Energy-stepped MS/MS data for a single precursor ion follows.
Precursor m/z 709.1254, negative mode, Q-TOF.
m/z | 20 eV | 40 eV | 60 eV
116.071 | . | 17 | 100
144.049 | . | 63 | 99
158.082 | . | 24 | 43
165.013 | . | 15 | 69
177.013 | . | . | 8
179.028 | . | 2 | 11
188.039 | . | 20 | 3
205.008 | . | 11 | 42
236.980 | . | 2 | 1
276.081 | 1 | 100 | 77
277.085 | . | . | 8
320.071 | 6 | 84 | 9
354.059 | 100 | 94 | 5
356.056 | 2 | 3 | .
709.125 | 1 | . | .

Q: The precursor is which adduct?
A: [2M-H]-
Q: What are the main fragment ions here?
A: 188.039 C7H10NO3S-, 165.013 C7H5N2OS-, 158.082 C7H12NO3-, 144.049 C6H10NOS-, 116.071 C5H10NO2-
Q: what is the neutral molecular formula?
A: C14H17N3O4S2
Q: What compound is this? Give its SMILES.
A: s1ccn2c(=O)cc(CSCC(=O)NC(C(=O)O)C(C)C)nc12
